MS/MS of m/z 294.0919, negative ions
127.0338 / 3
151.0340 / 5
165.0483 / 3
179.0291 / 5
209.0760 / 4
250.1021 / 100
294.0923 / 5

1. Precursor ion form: [M-H]-
2. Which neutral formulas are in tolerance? C13H17N3O3S (+0.4 ppm), C13H14F5NO (-1.3 ppm), C13H15ClFN5 (-2.8 ppm), C13H20ClF2NS (+6.3 ppm), C10H19Cl2N5O (+8.5 ppm); 36 CHNOPSFCl formulas within 10 ppm
3. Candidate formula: C13H17N3O3S
4. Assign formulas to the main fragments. 250.1021 C12H16N3OS-; 179.0291 C8H7N2OS-; 151.0340 C7H7N2S-
5. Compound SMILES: Cc1nn(C)c2sc(C(=O)N(CC(=O)O)C(C)C)cc12
6. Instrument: Bruker timsTOF Pro 2
7. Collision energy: 20 eV
8. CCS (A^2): 173.8
